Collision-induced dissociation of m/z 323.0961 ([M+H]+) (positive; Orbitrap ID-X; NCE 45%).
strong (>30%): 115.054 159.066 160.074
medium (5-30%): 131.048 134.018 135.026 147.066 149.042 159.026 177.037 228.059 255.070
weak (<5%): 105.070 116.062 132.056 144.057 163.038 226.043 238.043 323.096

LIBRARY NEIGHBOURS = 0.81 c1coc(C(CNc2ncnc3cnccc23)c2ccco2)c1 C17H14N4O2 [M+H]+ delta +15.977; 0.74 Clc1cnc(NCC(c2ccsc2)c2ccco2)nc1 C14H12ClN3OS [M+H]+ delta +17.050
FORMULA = C17H14N4OS
FRAGMENTS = 160.074 C8H8N4+; 159.066 C8H7N4+; 147.066 C7H7N4+
RDBE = 13
SMILES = c1coc(C(CNc2ncnc3ncccc23)c2ccsc2)c1
